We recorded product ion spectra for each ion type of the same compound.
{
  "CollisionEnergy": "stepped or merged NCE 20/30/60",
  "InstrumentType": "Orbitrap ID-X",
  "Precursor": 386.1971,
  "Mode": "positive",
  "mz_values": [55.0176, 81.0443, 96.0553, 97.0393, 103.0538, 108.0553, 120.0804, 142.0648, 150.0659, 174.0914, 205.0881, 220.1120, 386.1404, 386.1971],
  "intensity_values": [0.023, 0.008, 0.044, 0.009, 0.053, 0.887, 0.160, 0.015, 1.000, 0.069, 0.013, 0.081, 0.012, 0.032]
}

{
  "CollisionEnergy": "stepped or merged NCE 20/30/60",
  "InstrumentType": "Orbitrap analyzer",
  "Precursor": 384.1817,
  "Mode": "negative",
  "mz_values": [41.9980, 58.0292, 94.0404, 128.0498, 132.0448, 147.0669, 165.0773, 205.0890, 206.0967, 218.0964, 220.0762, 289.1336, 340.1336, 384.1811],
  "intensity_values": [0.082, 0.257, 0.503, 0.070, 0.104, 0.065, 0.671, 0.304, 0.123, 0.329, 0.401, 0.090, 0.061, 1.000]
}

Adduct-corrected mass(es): 385.1898 from 386.1971 as [M+H]+, 385.1890 from 384.1817 as [M-H]-.
Formula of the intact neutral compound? C23H23N5O. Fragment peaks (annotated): from the [M+H]+ precursor, 220.1120 C16H14N+; 174.0914 C11H12NO+; 150.0659 C7H8N3O+; 120.0804 C8H10N+; 108.0553 C5H6N3+. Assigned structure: O=C(CCNc1ncccn1)NCC(c1ccccc1)c1c[nH]c2ccccc12.
